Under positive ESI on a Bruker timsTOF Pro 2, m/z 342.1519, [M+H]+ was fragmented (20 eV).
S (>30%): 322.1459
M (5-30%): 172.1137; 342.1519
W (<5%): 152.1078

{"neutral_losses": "FH (hydrogen fluoride) to 322.1459", "formula": "C17H21F2NO4", "smiles": "COc1cccc(C(=O)N2CCC3(CCCOC3)C2)c1OC(F)F", "name": "2-[2-(difluoromethoxy)-3-methoxybenzoyl]-7-oxa-2-azaspiro[4.5]decane"}
